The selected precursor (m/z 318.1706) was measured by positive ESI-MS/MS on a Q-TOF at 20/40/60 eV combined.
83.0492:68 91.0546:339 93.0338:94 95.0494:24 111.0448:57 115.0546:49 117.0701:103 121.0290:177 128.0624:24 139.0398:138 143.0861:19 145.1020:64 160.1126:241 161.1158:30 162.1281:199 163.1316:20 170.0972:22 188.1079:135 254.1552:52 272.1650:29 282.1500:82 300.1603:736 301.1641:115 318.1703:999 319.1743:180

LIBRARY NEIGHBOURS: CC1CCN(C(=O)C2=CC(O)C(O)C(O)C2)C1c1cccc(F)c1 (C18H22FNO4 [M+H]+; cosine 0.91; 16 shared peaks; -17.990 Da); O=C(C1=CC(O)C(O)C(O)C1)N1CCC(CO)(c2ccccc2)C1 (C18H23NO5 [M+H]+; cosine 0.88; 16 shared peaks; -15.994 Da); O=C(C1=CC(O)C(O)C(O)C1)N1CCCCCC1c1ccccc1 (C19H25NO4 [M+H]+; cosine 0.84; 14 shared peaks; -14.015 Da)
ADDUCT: [M+H]+
NEUTRAL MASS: 317.1627
FORMULA: C18H23NO4
FRAGMENTS: 300.1603 C18H22NO3+, 160.1126 C11H14N+, 91.0546 C7H7+
NEUTRAL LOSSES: H2O (water) to 300.1603
SMILES: O=C(C1=CC(O)C(O)C(O)C1)N1CCCC1Cc1ccccc1
